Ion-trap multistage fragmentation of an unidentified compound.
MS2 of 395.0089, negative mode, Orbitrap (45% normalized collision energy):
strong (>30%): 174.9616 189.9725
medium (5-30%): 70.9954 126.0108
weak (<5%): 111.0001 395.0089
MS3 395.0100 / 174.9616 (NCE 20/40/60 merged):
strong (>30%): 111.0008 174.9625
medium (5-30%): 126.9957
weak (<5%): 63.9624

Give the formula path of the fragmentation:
C17H13ClFN2O2S2-, minus C11H9FN2S gives C6H4ClO2S-
Question: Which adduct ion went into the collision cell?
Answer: [M-H]-
Question: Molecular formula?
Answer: C17H14ClFN2O2S2
Question: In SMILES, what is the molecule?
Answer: O=S(=O)(NCCc1csc(-c2ccc(F)cc2)n1)c1cccc(Cl)c1
